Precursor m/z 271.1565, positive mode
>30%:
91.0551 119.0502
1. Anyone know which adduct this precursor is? [M+H]+
2. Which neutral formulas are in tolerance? C13H23N2O2P (-1.8 ppm), C9H20F2N4O3 (-4.2 ppm), C15H18N4O (+4.3 ppm), C11H23FO6 (+5.0 ppm), C10H24FN2O3P (-6.0 ppm); 14 CHNOPSFCl formulas within 10 ppm
3. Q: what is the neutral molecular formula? C15H18N4O
4. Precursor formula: C15H19N4O+
5. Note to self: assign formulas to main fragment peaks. 119.0502 C8H7O+; 91.0551 C7H7+
6. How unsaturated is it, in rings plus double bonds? 9
7. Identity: 5-methyl-3-[1-(2-methylbenzoyl)pyrrolidin-3-yl]-1H-1,2,4-triazole
8. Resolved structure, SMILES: c1(C)ccccc1C(=O)N1CCC(c2n[nH]c(C)n2)C1
9. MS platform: Bruker timsTOF Pro 2
10. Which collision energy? 40 eV
